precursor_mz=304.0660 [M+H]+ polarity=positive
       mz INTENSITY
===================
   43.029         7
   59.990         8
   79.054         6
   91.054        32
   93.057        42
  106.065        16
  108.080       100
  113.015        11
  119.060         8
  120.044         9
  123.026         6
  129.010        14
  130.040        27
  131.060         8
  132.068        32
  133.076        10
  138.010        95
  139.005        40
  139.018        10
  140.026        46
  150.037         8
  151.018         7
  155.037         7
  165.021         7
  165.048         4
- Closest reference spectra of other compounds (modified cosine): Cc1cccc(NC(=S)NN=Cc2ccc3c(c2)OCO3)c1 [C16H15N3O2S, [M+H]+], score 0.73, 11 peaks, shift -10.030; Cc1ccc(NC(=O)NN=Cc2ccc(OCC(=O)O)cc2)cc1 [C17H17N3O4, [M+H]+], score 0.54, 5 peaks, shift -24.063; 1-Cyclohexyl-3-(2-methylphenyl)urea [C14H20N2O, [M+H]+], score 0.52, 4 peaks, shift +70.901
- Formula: C15H14ClN3S
- Write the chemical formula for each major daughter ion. 140.026 C7H7ClN+, 138.010 C7H5ClN+, 108.080 C7H10N+
- Please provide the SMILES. Cc1ccc(NC(=S)NN=Cc2ccccc2Cl)cc1
- Which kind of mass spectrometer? Orbitrap ID-X
- Which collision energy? 60% (normalized)
